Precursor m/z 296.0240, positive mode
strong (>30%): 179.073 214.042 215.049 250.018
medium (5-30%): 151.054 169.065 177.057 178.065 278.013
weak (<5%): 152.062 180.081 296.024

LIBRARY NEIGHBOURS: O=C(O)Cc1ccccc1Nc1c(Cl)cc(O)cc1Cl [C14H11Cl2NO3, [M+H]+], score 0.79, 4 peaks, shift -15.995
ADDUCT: [M+H]+
NEUTRAL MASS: 295.0167
FORMULA: C14H11Cl2NO2
CLASS: Benzene and substituted derivatives / Halobenzenes
NAME: diclofenac
SMILES: c1ccc(Cl)c(Nc2ccccc2CC(=O)O)c1Cl
INSTRUMENT: Orbitrap ID-X, MSn scans merged into one pseudo-MS2
COLLISION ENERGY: stepped or merged NCE 15/20/40/60
